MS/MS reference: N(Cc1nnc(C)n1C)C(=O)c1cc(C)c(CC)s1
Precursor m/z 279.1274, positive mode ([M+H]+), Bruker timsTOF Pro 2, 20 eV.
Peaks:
ions = [(110.072, 7, "C5H8N3+"), (153.037, 100, "C8H9OS+"), (155.033, 5), (279.128, 50, "C13H19N4OS+")]
